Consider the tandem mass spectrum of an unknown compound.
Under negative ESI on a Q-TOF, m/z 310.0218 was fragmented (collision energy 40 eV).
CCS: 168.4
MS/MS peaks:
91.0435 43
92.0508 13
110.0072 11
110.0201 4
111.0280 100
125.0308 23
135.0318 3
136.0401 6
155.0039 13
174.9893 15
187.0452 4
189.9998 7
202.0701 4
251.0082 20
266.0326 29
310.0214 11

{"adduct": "[M-H]-", "precursor_ion": "C13H12NO4S2-", "formula": "C13H13NO4S2", "smiles": "CCc1ccc(S(=O)(=O)Nc2cccc(C(=O)O)c2)s1"}
